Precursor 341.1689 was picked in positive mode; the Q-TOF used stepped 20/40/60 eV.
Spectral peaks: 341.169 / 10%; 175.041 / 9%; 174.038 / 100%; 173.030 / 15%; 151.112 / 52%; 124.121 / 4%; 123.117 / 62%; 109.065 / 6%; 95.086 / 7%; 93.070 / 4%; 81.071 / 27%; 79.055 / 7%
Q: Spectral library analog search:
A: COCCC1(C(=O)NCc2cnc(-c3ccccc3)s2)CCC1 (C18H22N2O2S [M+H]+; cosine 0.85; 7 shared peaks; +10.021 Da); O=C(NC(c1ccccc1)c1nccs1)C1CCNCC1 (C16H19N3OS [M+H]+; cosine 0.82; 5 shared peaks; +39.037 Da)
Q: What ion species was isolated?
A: [M+H]+
Q: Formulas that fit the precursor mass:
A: C20H24N2OS (+2.0 ppm), C19H29ClOS (-3.4 ppm), C13H21FN8S (+6.6 ppm), C10H19F3N8O2 (+9.8 ppm); 46 CHNOPSFCl formulas within 10 ppm
Q: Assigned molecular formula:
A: C20H24N2OS
Q: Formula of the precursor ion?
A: C20H25N2OS+
Q: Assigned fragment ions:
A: 174.038 C10H8NS+; 173.030 C10H7NS+; 151.112 C10H15O+; 123.117 C9H15+; 81.071 C6H9+
Q: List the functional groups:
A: amide, benzene ring, thiazole
Q: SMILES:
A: CC(C)=CC1C(C(=O)NC(c2ccccc2)c2nccs2)C1(C)C
